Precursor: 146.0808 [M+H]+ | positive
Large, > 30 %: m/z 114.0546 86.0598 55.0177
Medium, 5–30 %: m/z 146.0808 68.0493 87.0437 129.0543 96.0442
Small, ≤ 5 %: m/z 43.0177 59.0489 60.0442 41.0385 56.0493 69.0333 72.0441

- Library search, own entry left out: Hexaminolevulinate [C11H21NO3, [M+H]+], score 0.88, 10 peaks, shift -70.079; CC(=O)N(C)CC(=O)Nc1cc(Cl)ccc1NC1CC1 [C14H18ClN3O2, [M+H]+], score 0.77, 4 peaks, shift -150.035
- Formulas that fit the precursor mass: C6H11NO3 (-2.5 ppm)
- What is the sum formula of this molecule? C6H11NO3
- Assign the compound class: Organic acids and derivatives > Carboxylic acids and derivatives > Amino acids, peptides, and analogues
- What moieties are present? ester; ketone; methoxy; primary amine
- Molecule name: Methyl aminolevulinate
- Propose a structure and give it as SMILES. COC(=O)CCC(=O)CN
- Instrument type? Orbitrap ID-X, MSn scans merged into one pseudo-MS2
- Collision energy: stepped or merged NCE 15/20/40/60
